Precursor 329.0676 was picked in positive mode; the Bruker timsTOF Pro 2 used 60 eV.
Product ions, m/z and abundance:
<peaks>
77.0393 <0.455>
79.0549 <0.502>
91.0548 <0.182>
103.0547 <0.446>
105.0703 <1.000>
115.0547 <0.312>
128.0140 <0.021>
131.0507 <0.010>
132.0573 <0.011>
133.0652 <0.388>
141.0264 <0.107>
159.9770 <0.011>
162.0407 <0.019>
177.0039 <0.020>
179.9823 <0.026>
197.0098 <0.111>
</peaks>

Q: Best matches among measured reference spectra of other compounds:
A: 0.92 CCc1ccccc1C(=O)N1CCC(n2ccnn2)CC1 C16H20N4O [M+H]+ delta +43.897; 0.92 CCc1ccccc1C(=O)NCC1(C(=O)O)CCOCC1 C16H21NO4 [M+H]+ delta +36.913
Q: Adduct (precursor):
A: [M+H]+
Q: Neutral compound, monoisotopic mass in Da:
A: 328.0590
Q: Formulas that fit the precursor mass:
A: C15H12ClF3N2O (+4.0 ppm), C14H16O7S (-4.1 ppm), C16H18Cl2O3 (-9.1 ppm), C15H9F5N2O (-9.7 ppm); 91 CHNOPSFCl formulas within 10 ppm
Q: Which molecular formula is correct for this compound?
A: C15H12ClF3N2O
Q: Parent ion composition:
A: C15H13ClF3N2O+
Q: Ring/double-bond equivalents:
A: 9
Q: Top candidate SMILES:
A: C1c2ccccc2C(Nc2ncc(C(F)(F)F)cc2Cl)C1O
